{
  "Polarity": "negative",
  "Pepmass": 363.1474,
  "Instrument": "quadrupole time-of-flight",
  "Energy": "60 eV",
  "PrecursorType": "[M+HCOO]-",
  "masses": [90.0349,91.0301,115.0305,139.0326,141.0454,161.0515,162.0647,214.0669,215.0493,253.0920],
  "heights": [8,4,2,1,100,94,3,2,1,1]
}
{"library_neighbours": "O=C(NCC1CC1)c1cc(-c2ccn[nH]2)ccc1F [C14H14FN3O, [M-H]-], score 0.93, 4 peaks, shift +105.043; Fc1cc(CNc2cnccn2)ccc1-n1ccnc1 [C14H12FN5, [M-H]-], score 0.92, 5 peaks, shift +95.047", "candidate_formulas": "C16H19FN4O2 (0.0 ppm), C13H20F2N4O3 (-3.6 ppm), C13H25F3O3S (+4.9 ppm), C16H28ClO2P (-7.4 ppm); 38 CHNOPSFCl formulas within 10 ppm", "formula": "C16H19FN4O2", "fragments": "161.0515 C9H6FN2-; 141.0454 C9H5N2-", "groups": "urea; benzene ring; imidazole; aryl fluoride", "smiles": "CC1(NC(=O)NCc2ccc(-n3ccnc3)c(F)c2)CCOC1"}
